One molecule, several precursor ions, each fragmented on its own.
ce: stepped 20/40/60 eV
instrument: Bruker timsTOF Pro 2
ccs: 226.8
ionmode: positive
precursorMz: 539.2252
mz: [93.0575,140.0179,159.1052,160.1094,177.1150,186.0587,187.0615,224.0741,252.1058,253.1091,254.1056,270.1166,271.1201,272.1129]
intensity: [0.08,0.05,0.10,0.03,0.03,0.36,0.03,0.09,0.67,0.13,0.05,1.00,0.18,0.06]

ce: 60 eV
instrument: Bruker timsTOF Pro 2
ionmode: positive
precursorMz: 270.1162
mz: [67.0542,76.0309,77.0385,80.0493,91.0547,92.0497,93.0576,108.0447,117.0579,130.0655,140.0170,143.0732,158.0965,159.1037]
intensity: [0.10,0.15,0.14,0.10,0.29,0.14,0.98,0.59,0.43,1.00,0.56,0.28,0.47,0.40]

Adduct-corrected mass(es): 269.1090 from 539.2252 as [2M+H]+; 269.1089 from 270.1162 as [M+H]+.
- Give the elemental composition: C13H19NO3S
- Can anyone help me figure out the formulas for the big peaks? from the [M+H]+ precursor, 158.0965 C11H12N+; 140.0170 C6H6NOS+; 130.0655 C9H8N+; 117.0579 C8H7N+; 93.0576 C6H7N+
- Can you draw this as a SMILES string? CCS(=O)(=O)c1ccc(NC2CCCC2O)cc1
